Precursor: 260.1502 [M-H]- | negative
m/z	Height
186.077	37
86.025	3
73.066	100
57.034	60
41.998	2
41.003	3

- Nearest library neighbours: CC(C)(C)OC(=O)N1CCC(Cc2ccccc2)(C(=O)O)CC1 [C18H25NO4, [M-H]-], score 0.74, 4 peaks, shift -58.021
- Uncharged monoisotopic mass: 261.1576
- Predicted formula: C12H23NO5
- Structural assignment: CC(C)(C)OCC(NC(=O)OC(C)(C)C)C(=O)O
- Which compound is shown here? Boc-Ser(tBu)-OH
- MS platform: Orbitrap ID-X, MSn scans merged into one pseudo-MS2
- CE: NCE 15/20/40/60 merged
